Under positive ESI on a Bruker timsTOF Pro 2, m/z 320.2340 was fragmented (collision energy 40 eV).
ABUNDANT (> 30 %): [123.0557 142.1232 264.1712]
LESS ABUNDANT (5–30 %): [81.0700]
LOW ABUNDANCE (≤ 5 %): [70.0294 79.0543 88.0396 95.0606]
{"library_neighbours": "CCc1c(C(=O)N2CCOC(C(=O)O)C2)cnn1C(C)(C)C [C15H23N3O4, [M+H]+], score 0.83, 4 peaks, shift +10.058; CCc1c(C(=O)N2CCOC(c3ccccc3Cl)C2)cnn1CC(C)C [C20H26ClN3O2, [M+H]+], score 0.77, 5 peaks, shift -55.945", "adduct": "[M+H]+", "formula": "C18H29N3O2", "fragments": "264.1712 C14H22N3O2+; 142.1232 C8H16NO+; 123.0557 C6H7N2O+; 95.0606 C5H7N2+; 81.0700 C6H9+", "smiles": "Cc1nn(C(C)(C)C)c(C)c1C(=O)N1CCOC2CCCCC21", "name": "4-(1-tert-butyl-3,5-dimethyl-1H-pyrazole-4-carbonyl)-octahydro-2H-1,4-benzoxazine"}
